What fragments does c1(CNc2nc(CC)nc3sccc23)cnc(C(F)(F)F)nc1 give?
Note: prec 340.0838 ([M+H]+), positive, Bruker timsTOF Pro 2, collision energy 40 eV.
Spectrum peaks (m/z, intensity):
96.9988|0.026 124.0095|0.656 134.0217|0.122 161.0328|0.252 [C6H4F3N2+] 163.0336|0.078 [C8H7N2S+]
178.0439|0.057 [C8H8N3S+] 179.0514|0.067 [C8H9N3S+] 180.0596|0.070 [C8H10N3S+] 268.0163|0.029 285.0423|0.024
325.0606|0.027 [C13H10F3N5S+] 340.0842|1.000 [C14H13F3N5S+]
Ion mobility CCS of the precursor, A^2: 179.7
